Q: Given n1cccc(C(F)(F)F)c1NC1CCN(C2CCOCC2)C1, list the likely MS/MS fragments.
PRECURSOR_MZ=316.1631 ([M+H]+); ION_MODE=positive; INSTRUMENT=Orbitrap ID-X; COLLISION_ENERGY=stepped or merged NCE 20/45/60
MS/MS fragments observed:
strong (>30%): 316.163 [C15H21F3N3O+]
medium (5-30%): 55.054 [C4H7+] 67.054 [C5H7+] 70.065 [C4H8N+] 82.065 [C5H8N+] 110.096 [C7H12N+] 187.048 [C8H6F3N2+] 215.079 [C10H10F3N2+]
weak (<5%): 43.018 [C2H3O+] 57.070 [C4H9+] 84.081 [C5H10N+] 232.106 [C10H13F3N3+]
